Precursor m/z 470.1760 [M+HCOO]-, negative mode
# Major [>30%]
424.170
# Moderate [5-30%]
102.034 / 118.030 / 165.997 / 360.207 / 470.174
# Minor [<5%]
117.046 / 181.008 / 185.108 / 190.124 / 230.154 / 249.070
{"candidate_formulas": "C18H30F3N3OS2 (-1.0 ppm), C23H27N3O3S (+1.1 ppm), C18H27F4N3O2S (+4.2 ppm), C18H24F5N3O3 (+9.4 ppm); 136 CHNOPSFCl formulas within 10 ppm", "formula": "C23H27N3O3S", "neutral_losses": "CH2O2 (formic acid from the adduct) to 424.170", "groups": "amide; nitrile; sulfonamide; benzene ring; piperidine", "name": "1-(4-cyanobenzenesulfonyl)-N-(4-phenylbutan-2-yl)piperidine-4-carboxamide", "smiles": "CC(CCc1ccccc1)NC(=O)C1CCN(S(=O)(=O)c2ccc(C#N)cc2)CC1", "instrument": "Bruker timsTOF Pro 2", "collision_energy": "stepped 20/40/60 eV", "ccs": "209.6"}
